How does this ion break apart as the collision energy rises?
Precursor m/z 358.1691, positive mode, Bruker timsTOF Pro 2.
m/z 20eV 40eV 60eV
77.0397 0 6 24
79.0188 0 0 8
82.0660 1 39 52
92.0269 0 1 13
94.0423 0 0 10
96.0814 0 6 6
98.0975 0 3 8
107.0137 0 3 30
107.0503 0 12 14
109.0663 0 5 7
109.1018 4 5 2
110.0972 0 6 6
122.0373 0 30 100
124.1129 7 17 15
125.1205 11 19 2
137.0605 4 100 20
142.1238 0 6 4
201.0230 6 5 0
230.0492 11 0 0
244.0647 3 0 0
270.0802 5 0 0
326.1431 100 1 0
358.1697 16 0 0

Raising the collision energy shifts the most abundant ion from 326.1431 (C16H24NO4S+) to 122.0373 (C7H6O2+).
1. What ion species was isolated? [M+H]+
2. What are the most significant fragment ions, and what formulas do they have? 326.1431 C16H24NO4S+; 230.0492 C9H12NO4S+; 137.0605 C8H9O2+; 125.1205 C8H15N+; 124.1129 C8H14N+; 122.0373 C7H6O2+; 107.0503 C7H7O+; 94.0423 C6H6O+
3. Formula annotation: C17H27NO5S
4. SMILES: COCCC1CCCCN(S(=O)(=O)c2cc(OC)cc(OC)c2)C1
5. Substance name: 1-(3,5-dimethoxybenzenesulfonyl)-3-(2-methoxyethyl)azepane
